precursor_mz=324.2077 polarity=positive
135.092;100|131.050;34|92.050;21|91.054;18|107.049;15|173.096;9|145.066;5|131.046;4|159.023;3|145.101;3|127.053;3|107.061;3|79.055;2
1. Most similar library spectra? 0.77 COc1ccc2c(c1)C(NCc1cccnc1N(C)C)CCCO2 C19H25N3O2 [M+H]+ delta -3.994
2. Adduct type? [M+H]+
3. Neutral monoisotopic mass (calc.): 323.1998
4. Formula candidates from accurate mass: C20H25N3O (+2.0 ppm), C10H26FN9S (-3.6 ppm), C14H27F2N3O3 (-5.0 ppm), C16H31ClFNO2 (-7.2 ppm); 16 CHNOPSFCl formulas within 10 ppm
5. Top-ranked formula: C20H25N3O
6. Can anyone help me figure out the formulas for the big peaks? 135.092 C8H11N2+, 131.050 C9H7O+, 107.049 C7H7O+, 92.050 C6H6N+, 91.054 C7H7+
7. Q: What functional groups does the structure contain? secondary amine, benzene ring, pyridine
8. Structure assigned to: 3-[({3,4-dihydrospiro[1-benzopyran-2,1'-cyclobutan]-4-yl}amino)methyl]-N,N-dimethylpyridin-2-amine
9. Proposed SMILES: CN(C)c1ncccc1CNC1CC2(CCC2)Oc2ccccc21
10. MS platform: Bruker timsTOF Pro 2
11. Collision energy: 40 eV
12. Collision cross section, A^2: 173.3
